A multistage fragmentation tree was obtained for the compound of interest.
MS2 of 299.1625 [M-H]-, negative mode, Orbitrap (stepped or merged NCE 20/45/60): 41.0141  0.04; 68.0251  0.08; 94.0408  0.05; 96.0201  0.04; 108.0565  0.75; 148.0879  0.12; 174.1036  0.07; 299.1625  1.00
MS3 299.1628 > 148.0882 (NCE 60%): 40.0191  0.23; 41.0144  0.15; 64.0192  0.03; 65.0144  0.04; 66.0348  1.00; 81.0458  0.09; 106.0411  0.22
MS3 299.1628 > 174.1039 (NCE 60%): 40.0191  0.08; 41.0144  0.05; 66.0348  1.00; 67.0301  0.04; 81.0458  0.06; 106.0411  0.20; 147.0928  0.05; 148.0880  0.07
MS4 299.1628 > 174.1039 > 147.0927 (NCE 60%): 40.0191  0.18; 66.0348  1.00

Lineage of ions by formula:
C15H19N6O- -(C7H9N3O)-> C8H10N3-
C15H19N6O- -(C5H7N3O)-> C10H12N3- -(CHN)-> C9H11N2-
State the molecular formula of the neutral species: C15H20N6O
Deduced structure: C1CC(c2ncn[nH]2)OC1CNc1cc(C)nc(C2CC2)n1
